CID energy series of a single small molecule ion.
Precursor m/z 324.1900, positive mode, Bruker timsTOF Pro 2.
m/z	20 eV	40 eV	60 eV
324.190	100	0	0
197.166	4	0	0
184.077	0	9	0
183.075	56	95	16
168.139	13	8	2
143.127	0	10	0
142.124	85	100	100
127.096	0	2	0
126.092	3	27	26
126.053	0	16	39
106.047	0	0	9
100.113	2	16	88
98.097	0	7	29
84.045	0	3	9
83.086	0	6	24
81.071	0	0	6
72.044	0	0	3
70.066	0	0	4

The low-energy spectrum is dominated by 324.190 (C14H25F3N3O2+), the high-energy spectrum by 142.124 (C8H16NO+).
Adduct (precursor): [M+H]+. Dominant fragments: 183.075 C6H10F3N2O+; 168.139 C10H18NO+; 142.124 C8H16NO+; 126.092 C7H12NO+; 100.113 C6H14N+; 98.097 C6H12N+; 83.086 C6H11+. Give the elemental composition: C14H24F3N3O2. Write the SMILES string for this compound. C(NC(=O)CNC(C)CC(=O)N1CCCCCC1)C(F)(F)F.
